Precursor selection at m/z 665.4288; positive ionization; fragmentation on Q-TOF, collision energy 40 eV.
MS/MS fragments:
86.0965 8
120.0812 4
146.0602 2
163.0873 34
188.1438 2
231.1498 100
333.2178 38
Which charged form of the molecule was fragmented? [2M+H]+. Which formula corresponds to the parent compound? C19H28N2O3. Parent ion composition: C38H57N4O6+. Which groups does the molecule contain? urea, benzene ring. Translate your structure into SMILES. CC(NC(=O)NCc1ccc(COC2CCOCC2)cc1)C1CC1. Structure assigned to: 3-(1-cyclopropylethyl)-1-({4-[(oxan-4-yloxy)methyl]phenyl}methyl)urea.
